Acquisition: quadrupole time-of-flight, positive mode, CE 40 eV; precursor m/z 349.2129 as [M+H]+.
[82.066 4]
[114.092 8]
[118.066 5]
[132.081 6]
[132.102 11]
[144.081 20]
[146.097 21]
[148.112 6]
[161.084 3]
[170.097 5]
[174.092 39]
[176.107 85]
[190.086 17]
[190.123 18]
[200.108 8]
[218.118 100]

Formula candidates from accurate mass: C12H28N8O2S (+0.1 ppm), C19H28N2O4 (+2.1 ppm), C22H27F3 (-2.5 ppm), C14H28F4N2O3 (+5.8 ppm); 31 CHNOPSFCl formulas within 10 ppm
Neutral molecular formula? C19H28N2O4
What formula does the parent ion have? C19H29N2O4+
Name: 1-[(2S,4S)-2-(hydroxymethyl)-4-methoxypyrrolidin-1-yl]-3-[2-(morpholin-4-yl)phenyl]propan-1-one
Connectivity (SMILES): COC1CC(CO)N(C(=O)CCc2ccccc2N2CCOCC2)C1
